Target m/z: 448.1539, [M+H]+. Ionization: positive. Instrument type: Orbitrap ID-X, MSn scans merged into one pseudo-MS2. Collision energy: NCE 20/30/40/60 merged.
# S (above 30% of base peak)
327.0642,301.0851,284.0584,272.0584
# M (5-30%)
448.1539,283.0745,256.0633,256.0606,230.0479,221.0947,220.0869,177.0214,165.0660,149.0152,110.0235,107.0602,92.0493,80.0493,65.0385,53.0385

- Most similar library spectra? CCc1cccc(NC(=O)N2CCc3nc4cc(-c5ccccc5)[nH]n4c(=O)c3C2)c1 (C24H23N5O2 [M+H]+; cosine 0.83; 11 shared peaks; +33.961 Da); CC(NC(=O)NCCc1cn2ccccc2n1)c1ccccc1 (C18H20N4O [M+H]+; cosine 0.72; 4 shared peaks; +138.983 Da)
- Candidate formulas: C24H22ClN5O2 (+0.9 ppm), C17H28ClF2NO8 (-1.2 ppm), C16H28F3N3O4S2 (-1.6 ppm), C15H28Cl2FN5O5 (+3.3 ppm); 106 CHNOPSFCl formulas within 5 ppm
- Elemental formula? C24H22ClN5O2
- Peak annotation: 327.0642 C16H12ClN4O2+; 301.0851 C15H14ClN4O+; 284.0584 C15H11ClN3O+; 272.0584 C14H11ClN3O+; 221.0947 C14H11N3+
- Connectivity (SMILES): CCc1ccc(NC(=O)N2CCc3nc4cc(-c5ccccc5Cl)[nH]n4c(=O)c3C2)cc1
